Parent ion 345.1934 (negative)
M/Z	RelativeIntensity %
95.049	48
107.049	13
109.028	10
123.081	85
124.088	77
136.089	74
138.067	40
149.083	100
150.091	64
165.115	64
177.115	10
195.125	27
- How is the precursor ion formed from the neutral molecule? [M-H]-
- Candidate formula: C18H26N4O3
- What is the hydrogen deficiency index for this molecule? 8
- Deduced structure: c1(C)oc(C)cc1C(C)C(=O)N1CCOC(c2nc(CCC)n[nH]2)C1
- Instrument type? Bruker timsTOF Pro 2
- Collision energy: 60 eV
- CCS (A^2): 189.4
